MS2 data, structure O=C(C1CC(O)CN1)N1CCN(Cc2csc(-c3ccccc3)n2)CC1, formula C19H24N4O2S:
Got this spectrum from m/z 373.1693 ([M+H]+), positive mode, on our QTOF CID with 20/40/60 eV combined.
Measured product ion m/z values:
68.050 3
70.996 2
86.061 26
104.050 5
174.038 64
260.122 100
355.160 11
373.169 86
Collision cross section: 181.6
